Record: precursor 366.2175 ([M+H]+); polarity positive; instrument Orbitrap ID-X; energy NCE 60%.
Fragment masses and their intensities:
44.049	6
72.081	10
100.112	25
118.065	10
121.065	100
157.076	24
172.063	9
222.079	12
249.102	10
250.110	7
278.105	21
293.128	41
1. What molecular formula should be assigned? C22H27N3O2
2. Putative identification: Caroverine
3. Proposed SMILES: C(c1ccc(OC)cc1)c1nc2ccccc2n(CCN(CC)CC)c1=O
